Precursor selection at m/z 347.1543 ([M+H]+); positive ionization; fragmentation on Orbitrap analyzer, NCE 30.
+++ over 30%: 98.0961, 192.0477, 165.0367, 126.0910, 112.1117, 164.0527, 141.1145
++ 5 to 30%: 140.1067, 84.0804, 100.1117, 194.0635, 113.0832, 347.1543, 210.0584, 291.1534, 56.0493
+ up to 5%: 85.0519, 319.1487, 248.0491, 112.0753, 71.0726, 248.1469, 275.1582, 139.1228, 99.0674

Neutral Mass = 346.1463
Precursor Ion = C17H23N4O2S+
Fragments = 126.0910 C7H12NO+, 112.1117 C7H14N+, 98.0961 C6H12N+
Diagnostic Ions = 84.0804 = tetrahydropyridinium (piperidine type)
Formula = C17H22N4O2S
Rdbe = 9
Groups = amide, piperidine, thiophene
Smiles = CC1CCN(C(=O)Cn2nnc3sc4c(c3c2=O)CCCC4)CC1
